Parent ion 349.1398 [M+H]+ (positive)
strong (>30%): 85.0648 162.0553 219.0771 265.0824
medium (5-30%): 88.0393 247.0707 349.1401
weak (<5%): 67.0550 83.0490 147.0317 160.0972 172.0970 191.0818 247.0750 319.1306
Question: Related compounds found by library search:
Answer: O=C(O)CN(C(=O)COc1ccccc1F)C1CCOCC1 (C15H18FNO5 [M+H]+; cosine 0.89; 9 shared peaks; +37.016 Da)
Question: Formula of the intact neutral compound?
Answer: C17H20N2O6
Question: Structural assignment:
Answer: COc1cc(C#N)ccc1OCC(=O)N(CC(=O)O)C1CCOCC1
Question: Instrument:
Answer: Bruker timsTOF Pro 2
Question: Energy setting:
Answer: 20 eV
Question: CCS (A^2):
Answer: 186.5
